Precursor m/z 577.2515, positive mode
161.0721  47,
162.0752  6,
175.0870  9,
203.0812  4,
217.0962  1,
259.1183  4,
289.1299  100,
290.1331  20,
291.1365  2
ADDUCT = [2M+H]+
FORMULA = C14H16N4O3
GROUPS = methoxy, nitrile, pyridine
SMILES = COCc1noc(CCc2c(C)[nH]c(=O)c(C#N)c2C)n1
INSTRUMENT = Bruker timsTOF Pro 2
COLLISION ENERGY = 20/40/60 eV combined
CCS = 221.8
